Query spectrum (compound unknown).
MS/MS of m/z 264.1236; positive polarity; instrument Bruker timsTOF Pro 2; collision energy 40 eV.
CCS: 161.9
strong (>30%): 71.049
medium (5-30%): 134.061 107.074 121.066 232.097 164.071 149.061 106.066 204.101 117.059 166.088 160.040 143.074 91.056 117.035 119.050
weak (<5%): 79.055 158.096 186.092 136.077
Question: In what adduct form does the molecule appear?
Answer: [M+H]+
Question: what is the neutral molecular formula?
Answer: C14H17NO4
Question: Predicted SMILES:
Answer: COC(=O)c1ccc(C)c(NC(=O)C2CCCO2)c1
